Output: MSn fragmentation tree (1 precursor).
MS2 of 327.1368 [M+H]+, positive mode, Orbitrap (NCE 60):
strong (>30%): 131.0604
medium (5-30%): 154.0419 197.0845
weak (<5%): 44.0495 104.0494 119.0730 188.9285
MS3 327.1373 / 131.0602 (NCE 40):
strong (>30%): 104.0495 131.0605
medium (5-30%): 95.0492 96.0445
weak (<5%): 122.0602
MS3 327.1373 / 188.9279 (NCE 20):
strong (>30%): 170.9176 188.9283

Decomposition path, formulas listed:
C18H20ClN4+, minus C10H13ClN2 gives C8H7N2+
formula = C18H19ClN4
smiles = Clc1ccc(N2CCN(Cc3c[nH]c4ncccc34)CC2)cc1
